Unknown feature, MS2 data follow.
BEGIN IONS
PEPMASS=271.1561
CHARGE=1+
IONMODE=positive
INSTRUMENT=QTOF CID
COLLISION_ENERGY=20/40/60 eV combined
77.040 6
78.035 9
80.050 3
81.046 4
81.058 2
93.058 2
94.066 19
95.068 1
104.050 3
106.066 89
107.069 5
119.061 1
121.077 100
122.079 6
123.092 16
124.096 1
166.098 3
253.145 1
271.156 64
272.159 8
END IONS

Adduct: [M+H]+
Formula: C15H18N4O
Smiles: O=C(NCCc1ccccn1)C1CCCc2[nH]ncc21
